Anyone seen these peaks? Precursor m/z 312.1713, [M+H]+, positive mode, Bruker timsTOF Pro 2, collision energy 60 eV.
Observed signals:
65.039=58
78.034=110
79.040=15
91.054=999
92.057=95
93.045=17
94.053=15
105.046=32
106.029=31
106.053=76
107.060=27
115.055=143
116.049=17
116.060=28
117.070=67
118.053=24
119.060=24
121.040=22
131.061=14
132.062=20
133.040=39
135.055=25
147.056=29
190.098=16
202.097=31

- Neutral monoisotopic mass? 311.1634
- Elemental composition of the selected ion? C18H22N3O2+
- List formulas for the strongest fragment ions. 115.055 C9H7+; 91.054 C7H7+; 78.034 C5H4N+
- Propose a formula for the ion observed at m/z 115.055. C9H7+
- What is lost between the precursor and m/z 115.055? C9H15N3O2
- Anything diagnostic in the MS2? 91.054 = benzyl/tropylium
- Best-fit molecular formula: C18H21N3O2
- What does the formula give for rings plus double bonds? 10
- Which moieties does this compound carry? amide, alcohol, aniline nitrogen, benzene ring, pyridine
- What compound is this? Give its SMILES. C=CCNC(=O)c1ccc(NCC(O)Cc2ccccc2)nc1
